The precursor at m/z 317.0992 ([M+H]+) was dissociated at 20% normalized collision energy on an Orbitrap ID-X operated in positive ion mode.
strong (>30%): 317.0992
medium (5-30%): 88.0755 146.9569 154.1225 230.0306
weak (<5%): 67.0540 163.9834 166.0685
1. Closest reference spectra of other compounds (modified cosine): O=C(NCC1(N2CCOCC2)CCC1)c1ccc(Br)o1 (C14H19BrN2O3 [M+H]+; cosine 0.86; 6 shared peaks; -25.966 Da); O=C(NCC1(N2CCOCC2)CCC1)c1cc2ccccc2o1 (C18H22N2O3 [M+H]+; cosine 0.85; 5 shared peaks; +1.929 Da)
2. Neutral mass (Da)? 316.0915
3. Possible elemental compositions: C13H20N2O3S2 (+1.2 ppm), C10H21O9P (-1.3 ppm), C8H15F3N6O2S (-3.2 ppm), C14H8N10 (-4.5 ppm), C9H19F2N4O2PS (-4.8 ppm); 34 CHNOPSFCl formulas within 5 ppm
4. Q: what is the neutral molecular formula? C13H20N2O3S2
5. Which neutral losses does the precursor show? C4H9NO (morpholine) to 230.0306
6. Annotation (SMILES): O=S(=O)(NCC1(N2CCOCC2)CCC1)c1cccs1
